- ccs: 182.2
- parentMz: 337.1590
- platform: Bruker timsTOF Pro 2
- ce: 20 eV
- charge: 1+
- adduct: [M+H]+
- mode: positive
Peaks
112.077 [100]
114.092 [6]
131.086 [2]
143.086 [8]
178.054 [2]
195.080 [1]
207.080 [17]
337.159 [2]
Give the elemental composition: C17H24N2O3S. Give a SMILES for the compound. CC1CN(S(=O)(=O)N2CC=C(c3ccccc3)CC2)CC(C)O1.
